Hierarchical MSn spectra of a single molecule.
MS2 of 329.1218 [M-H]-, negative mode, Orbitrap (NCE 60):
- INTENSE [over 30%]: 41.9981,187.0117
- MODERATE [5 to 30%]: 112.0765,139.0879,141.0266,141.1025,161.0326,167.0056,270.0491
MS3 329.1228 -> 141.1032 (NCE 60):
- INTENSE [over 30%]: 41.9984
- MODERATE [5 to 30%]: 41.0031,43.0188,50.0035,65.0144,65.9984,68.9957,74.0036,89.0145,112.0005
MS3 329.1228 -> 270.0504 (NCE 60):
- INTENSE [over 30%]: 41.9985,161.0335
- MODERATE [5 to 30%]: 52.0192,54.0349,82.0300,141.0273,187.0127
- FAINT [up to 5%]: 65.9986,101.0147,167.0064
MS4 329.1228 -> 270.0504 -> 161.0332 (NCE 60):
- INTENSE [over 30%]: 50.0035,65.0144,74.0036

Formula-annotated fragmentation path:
C14H16F3N4O2- -(C7H3F3N2O)-> C7H13N2O-
C14H16F3N4O2- -(C3H9N)-> C11H7F3N3O2- -(C5H3NO2)-> C6H4F3N2-
1. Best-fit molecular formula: C14H17F3N4O2
2. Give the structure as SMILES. CC(C)C1C(=O)NCCN1C(=O)Nc1ccc(C(F)(F)F)nc1
